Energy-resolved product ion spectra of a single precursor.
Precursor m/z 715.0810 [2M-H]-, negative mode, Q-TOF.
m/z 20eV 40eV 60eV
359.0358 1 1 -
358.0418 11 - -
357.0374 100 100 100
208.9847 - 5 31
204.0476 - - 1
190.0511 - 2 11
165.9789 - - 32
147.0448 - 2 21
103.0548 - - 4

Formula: C17H14N2O3S2
Smiles: O=C(O)CC(NC(=O)c1cnc(-c2ccsc2)s1)c1ccccc1
Name: 3-phenyl-3-{[2-(thiophen-3-yl)-1,3-thiazol-5-yl]formamido}propanoic acid
